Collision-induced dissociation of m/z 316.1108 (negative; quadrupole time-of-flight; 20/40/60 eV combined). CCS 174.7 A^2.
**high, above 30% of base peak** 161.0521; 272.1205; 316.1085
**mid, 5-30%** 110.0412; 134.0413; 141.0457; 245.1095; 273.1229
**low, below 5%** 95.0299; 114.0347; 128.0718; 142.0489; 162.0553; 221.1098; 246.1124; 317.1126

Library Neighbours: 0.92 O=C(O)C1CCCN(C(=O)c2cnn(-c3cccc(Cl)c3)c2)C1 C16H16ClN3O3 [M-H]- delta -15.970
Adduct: [M-H]-
Formula: C16H16FN3O3
Precursor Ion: C16H15FN3O3-
Groups: carboxylic acid; amide; benzene ring; pyrrolidine; pyrazole; aryl fluoride
Smiles: O=C(O)CC1CCCN1C(=O)c1cnn(-c2ccccc2F)c1
Name: 2-{1-[1-(2-fluorophenyl)-1H-pyrazole-4-carbonyl]pyrrolidin-2-yl}acetic acid
